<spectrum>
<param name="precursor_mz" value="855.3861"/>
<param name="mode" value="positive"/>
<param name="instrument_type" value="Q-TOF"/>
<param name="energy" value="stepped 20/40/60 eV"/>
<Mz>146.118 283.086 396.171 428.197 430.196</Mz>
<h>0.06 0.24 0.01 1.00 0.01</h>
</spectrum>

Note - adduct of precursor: [2M+H]+
Molecular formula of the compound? C18H29N5O5S
Determine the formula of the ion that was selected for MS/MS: C36H59N10O10S2+
Exercise: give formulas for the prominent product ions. 146.118 C7H16NO2+
Detected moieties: methoxy, sulfonamide, urea, pyridine, piperazine, morpholine
Annotation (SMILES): COCCC1COCCN1C(=O)Nc1ccc(N2CCN(S(C)(=O)=O)CC2)nc1
